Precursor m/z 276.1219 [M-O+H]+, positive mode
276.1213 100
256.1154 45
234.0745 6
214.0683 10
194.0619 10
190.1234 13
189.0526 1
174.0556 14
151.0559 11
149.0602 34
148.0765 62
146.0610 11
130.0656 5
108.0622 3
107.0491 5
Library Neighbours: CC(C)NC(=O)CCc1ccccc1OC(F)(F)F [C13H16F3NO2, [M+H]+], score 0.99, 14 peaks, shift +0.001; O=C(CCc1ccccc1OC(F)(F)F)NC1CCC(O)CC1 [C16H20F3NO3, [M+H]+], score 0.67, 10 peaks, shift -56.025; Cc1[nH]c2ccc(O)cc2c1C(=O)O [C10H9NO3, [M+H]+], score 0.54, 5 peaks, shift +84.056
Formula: C15H17NO5
Name: methyl (2S)-2-[(7-methoxy-3-methyl-1-benzofuran-2-yl)formamido]propanoate
Smiles: COC(=O)C(C)NC(=O)c1oc2c(OC)cccc2c1C
Instrument: Bruker timsTOF Pro 2
Collision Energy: 20 eV
Ccs: 156.0
